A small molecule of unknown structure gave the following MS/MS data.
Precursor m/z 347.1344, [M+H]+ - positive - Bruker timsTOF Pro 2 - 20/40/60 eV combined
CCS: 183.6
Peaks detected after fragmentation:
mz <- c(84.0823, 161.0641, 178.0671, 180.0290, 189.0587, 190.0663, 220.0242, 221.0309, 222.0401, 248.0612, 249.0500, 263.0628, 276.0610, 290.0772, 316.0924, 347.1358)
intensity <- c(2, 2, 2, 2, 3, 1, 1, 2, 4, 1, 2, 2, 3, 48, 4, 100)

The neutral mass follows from [M+H]+ as 347.1344 - 1.0073 = 346.1271 Da.
Mass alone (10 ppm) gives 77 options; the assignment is C17H19FN4OS, error +2.2 ppm, RDBE 10.
With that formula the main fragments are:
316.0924 C16H15FN3OS+, loss of methylamine (CH5N)
290.0772 C14H13FN3OS+, loss of C3H7N
Spectrum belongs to 7-fluoro-6-[2-(4-methylpiperazin-1-yl)-1,3-thiazol-4-yl]-1,2,3,4-tetrahydroquinolin-2-one (C17H19FN4OS); structure given as CN1CCN(c2nc(-c3cc4c(cc3F)NC(=O)CC4)cs2)CC1.
